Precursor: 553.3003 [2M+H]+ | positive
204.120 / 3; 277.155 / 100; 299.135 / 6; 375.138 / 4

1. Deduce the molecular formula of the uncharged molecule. C15H20N2O3
2. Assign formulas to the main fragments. 277.155 C15H21N2O3+
3. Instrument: Bruker timsTOF Pro 2
4. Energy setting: 20 eV
5. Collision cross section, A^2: 224.1
